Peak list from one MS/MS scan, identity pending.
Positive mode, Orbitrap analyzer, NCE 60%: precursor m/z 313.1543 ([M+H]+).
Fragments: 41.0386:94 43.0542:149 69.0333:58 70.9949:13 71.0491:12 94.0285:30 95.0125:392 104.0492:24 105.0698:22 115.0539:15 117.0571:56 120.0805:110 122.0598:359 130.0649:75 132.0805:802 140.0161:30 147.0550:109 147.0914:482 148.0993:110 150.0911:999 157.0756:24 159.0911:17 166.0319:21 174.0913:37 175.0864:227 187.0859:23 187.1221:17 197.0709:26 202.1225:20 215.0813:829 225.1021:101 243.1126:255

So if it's [M+H]+, the molecule itself is 313.1543 - 1.0073 = 312.1470 Da.
5 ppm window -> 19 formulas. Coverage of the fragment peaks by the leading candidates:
C18H20N2O3 -1.2 ppm, 99%
C13H21ClN6O +1.6 ppm, 90%
C11H17FN8O2 +3.8 ppm, 99%
Tie-break: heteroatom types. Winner C18H20N2O3 (-1.2 ppm, RDBE 10); runner-up C11H17FN8O2 needs more element kinds.
Peak-by-peak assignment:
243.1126 C14H15N2O2+, loss of C4H6O
215.0813 C12H11N2O2+, loss of C6H10O
175.0864 C10H11N2O+, loss of C8H10O2
148.0993 C9H12N2+, loss of C9H9O3
147.0914 C9H11N2+, loss of C9H10O3
132.0805 C9H10N+, loss of C9H11NO3
120.0805 C8H10N+, loss of C10H11NO3
95.0125 C5H3O2+, loss of C13H18N2O
43.0542 C3H7+, loss of C15H14N2O3
Here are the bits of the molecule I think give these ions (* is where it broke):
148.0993 *Nc1ccc2c(c1)N(*)CCC2
147.0914 *Nc1ccc2c(c1)N(*)CCC2
132.0805 *c1ccc2c(c1)N(*)CCC2
95.0125 *C(=O)c1ccco1
Our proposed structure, CC(C)C(=O)N1CCCc2ccc(NC(=O)c3ccco3)cc21, matches the formula C18H20N2O3.
